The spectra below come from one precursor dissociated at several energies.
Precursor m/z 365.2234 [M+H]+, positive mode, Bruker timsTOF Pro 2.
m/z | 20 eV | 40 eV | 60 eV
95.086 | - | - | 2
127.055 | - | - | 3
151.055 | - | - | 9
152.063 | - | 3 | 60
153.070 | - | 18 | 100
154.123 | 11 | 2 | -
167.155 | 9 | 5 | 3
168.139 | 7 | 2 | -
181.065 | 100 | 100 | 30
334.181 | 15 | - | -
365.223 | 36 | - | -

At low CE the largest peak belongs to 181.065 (C13H9O+); by high CE, 153.070 (C12H9+) is largest.
fragments: 334.181 C22H24NO2+, 181.065 C13H9O+, 154.123 C9H16NO+, 153.070 C12H9+, 152.063 C12H8+
formula: C23H28N2O2
smiles: CNC(=O)CC1(CNC(=O)c2ccccc2-c2ccccc2)CCCCC1
